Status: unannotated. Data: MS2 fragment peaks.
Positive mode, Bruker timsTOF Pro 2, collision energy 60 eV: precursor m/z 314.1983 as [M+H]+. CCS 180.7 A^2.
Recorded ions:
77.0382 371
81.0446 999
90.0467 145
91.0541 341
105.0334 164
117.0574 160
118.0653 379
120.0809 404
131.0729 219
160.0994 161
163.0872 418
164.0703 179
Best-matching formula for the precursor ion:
C17H24N5O+
Peak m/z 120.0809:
C8H10N+
What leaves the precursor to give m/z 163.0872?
C8H13N3
Which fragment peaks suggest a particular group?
105.0334 = benzoyl, 77.0382 = phenyl
Provide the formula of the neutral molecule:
C17H23N5O
Identify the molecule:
4-{4-[3-(1H-pyrazol-4-yl)propyl]piperazin-1-yl}benzamide
Deduced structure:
NC(=O)c1ccc(N2CCN(CCCc3cn[nH]c3)CC2)cc1
